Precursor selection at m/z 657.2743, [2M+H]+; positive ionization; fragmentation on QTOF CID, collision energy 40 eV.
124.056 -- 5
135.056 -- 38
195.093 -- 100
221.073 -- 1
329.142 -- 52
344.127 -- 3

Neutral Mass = 328.1336
Formula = C17H17FN4O2
Groups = lactam, urea, benzene ring, pyridine, aryl fluoride
Smiles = O=C(NCc1cccnc1)NC1CCN(c2ccccc2F)C1=O
Name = 3-[1-(2-fluorophenyl)-2-oxopyrrolidin-3-yl]-1-[(pyridin-3-yl)methyl]urea
